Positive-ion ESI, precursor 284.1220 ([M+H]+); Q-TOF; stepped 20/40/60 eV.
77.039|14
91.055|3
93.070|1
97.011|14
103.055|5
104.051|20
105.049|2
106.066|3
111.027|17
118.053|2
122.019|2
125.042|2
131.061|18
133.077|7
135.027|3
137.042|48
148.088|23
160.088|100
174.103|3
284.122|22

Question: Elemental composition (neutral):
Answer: C16H17N3S
Question: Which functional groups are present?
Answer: nitrile, pyridine, thiophene
Question: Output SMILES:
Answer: Cc1cc(C)c(C#N)c(N2CCc3sccc3C2C)n1
